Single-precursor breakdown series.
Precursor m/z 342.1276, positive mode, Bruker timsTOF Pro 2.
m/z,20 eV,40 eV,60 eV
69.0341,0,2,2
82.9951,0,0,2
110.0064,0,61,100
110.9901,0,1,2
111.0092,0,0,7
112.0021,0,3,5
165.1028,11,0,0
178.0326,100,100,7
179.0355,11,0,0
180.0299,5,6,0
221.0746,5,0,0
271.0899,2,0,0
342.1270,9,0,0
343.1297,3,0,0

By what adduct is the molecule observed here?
[M+H]+
Composition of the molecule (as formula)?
C18H19N3O2S
What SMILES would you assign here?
Cc1oc(-c2ccsc2)nc1CN(C)CC(=O)Nc1ccccc1
Any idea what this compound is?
2-[methyl({[5-methyl-2-(thiophen-3-yl)-1,3-oxazol-4-yl]methyl})amino]-N-phenylacetamide
